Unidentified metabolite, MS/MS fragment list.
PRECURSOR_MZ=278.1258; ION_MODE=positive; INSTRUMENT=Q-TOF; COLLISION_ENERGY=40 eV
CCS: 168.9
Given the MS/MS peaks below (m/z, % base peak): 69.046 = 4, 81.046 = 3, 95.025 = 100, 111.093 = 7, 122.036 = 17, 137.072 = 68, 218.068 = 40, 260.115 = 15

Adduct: [M+H]+
Neutral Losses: H2O (water) to 260.115
Formula: C12H15N5O3
Smiles: CCCn1cc(C(=O)Nc2ccn(CC(=O)O)n2)cn1
